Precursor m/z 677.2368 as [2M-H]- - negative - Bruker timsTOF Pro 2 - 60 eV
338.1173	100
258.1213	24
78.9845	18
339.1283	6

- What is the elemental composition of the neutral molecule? C13H20F3N3O2S
